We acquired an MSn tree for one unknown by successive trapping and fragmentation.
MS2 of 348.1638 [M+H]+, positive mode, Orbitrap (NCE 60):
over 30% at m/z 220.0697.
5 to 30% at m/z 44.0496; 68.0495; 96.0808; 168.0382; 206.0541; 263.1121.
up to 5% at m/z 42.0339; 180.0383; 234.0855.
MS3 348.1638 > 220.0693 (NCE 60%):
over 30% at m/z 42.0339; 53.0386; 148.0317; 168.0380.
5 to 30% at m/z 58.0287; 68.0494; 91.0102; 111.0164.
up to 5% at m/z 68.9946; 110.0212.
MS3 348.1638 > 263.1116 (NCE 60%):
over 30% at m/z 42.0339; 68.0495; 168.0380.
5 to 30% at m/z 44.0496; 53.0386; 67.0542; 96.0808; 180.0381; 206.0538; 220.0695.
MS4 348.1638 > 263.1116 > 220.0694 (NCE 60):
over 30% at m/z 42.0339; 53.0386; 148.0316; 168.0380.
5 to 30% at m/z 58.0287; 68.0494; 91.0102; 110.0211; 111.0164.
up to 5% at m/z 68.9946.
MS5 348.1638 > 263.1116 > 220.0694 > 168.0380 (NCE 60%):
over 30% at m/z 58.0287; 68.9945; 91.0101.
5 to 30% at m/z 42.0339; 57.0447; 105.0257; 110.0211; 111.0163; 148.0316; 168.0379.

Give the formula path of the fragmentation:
C14H21F3N5O2+ -(C6H12N2O)-> C8H9F3N3O+
C14H21F3N5O2+ -(C4H7NO)-> C10H14F3N4O+ -(C2H5N)-> C8H9F3N3O+ -(C4H4)-> C4H5F3N3O+
- Which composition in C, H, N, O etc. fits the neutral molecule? C14H20F3N5O2
- Proposed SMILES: Cn1c(C(F)(F)F)nn(C2CCN(CC(=O)NC3CC3)CC2)c1=O
